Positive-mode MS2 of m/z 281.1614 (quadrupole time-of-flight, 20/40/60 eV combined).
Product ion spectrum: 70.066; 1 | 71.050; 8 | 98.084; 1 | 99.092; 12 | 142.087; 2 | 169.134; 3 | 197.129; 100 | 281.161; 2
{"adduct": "[M+H]+", "formula": "C13H20N4O3", "smiles": "Cc1noc(CN2CCN(C(=O)C3CCCO3)CC2)n1"}
